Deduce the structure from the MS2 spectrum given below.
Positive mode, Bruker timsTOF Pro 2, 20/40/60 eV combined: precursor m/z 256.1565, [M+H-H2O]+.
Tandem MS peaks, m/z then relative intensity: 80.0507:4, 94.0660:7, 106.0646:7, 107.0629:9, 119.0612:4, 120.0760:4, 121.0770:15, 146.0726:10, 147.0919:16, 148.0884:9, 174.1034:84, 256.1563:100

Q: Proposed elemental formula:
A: C14H19N5O
Q: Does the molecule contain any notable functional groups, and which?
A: aniline nitrogen, urea, benzene ring, pyrimidine
Q: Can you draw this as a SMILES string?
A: c1cc(C)c2ncnc(NCCNC(=O)N(C)C)c2c1
